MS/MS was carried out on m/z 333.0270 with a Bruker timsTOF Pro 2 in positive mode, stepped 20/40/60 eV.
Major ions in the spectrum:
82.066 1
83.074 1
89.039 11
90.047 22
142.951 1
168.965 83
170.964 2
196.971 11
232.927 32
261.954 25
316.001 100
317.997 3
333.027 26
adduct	[M+H]+
fragments	316.001 C12H15BrNO2S+, 261.954 C8H9BrNO2S+, 232.927 C7H6BrO2S+, 168.965 C7H6Br+, 90.047 C7H6+, 89.039 C7H5+
neutral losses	H3N (ammonia) to 316.001
formula	C12H17BrN2O2S
groups	primary amine; sulfonamide; benzene ring; piperidine; aryl bromide
smiles	c1(C)cc(S(=O)(=O)N2CCCC(N)C2)ccc1Br
name	1-(4-bromo-3-methylbenzenesulfonyl)piperidin-3-amine
